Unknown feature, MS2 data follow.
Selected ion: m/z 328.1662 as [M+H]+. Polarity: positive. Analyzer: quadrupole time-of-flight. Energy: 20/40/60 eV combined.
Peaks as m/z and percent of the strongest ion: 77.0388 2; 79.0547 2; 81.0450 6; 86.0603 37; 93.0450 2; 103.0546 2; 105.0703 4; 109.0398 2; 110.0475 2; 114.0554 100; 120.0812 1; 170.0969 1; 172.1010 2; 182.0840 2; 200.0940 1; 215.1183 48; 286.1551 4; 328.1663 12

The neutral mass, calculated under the [M+H]+ assumption, is 328.1662 - 1.0073 = 327.1589 Da.
Tolerance 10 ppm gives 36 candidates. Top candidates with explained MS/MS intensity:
C9H23FN7O3P +1.6 ppm, 92%
C18H21N3O3 +1.9 ppm, 100%
C12H22N7O2P +5.1 ppm, 99%
C9H26N7O2PS -5.2 ppm, 91%
C11H18FN9O2 +6.6 ppm, 99%
Result: C18H21N3O3 explains the most MS/MS signal at +1.9 ppm, RDBE 10.
Annotated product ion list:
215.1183 C13H15N2O+, loss of C5H7NO2
114.0554 C5H8NO2+, loss of C13H14N2O
105.0703 C8H9+, loss of C10H13N3O3
86.0603 C4H8NO+, loss of C14H14N2O2
81.0450 C4H5N2+, loss of C14H17NO3
Confirmed: CC(=O)N(C)CC(=O)Nc1cccnc1Oc1cccc(C)c1C (C18H21N3O3).
